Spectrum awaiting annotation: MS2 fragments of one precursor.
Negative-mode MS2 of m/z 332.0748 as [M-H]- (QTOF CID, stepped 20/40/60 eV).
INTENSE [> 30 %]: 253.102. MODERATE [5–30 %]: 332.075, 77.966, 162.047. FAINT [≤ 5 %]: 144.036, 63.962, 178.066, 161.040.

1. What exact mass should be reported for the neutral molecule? 333.0817
2. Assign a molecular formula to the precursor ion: C12H18N3O4S2-
3. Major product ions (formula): 253.102 C12H17N2O2S-; 162.047 C5H10N2O2S-; 77.966 NO2S-
4. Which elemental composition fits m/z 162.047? C5H10N2O2S-
5. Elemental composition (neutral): C12H19N3O4S2
6. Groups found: sulfonamide, benzene ring, piperidine
7. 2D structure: NS(=O)(=O)N1CCC(NS(=O)(=O)Cc2ccccc2)CC1
